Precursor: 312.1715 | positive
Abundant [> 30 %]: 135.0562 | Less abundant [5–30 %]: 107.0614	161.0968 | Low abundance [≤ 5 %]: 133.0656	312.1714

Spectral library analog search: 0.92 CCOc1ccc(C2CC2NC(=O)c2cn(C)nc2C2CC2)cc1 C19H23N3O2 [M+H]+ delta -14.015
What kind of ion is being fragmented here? [M+H]+
Neutral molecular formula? C18H21N3O2
Which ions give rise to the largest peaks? 161.0968 C11H13O+; 135.0562 C7H7N2O+; 133.0656 C9H9O+; 107.0614 C6H7N2+
Unsaturation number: 10
Resolved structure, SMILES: CCOc1ccc(C2CC2NC(=O)CCc2ncccn2)cc1
MS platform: Bruker timsTOF Pro 2
Which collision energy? 20 eV
CCS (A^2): 184.3
